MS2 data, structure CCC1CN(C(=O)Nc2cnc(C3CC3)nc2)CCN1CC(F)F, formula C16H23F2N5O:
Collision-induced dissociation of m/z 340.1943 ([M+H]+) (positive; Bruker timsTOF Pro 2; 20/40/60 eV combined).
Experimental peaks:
mz,intensity,formula
106.0412,3,
107.0611,3,
108.0626,3,C4H8F2N+
134.0358,15,C6H4N3O+
162.0669,100,C8H8N3O+
179.1361,25,C8H17F2N2+
CCS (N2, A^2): 188.4
